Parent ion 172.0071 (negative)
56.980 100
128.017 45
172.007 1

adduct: [M-H]-
candidate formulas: C4H9F2NS2 (-0.4 ppm), C6H7NO3S (-1.7 ppm), C4HF2N5O (-3.1 ppm)
formula: C6H7NO3S
fragments: 128.017 C5H6NOS-
smiles: COCc1ncc(C(=O)O)s1
instrument: Orbitrap ID-X, MSn scans merged into one pseudo-MS2
collision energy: NCE 15/20/40/60 merged
